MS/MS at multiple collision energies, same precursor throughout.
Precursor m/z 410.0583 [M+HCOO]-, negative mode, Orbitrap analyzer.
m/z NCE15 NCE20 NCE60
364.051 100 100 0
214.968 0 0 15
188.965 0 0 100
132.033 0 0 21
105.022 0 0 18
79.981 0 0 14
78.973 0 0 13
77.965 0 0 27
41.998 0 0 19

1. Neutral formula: C16H16ClN3O3S
2. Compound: Indapamide
3. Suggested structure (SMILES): CC1Cc2ccccc2N1NC(=O)c1ccc(Cl)c(S(N)(=O)=O)c1
